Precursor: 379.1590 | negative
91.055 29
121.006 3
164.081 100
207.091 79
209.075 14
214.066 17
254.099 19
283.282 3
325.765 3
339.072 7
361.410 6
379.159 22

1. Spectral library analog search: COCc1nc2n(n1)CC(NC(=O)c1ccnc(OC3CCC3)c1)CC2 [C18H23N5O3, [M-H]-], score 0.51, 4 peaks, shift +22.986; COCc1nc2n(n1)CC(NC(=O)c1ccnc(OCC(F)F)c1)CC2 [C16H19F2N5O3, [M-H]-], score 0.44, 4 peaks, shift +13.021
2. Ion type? [M-H]-
3. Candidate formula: C18H22F2N4O3
4. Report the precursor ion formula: C18H21F2N4O3-
5. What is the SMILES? COCc1nc2n(n1)CC(NC(=O)c1cc(C)c(OC(F)F)c(C)c1)CC2
6. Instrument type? Bruker timsTOF Pro 2
7. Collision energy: 40 eV
8. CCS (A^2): 207.7
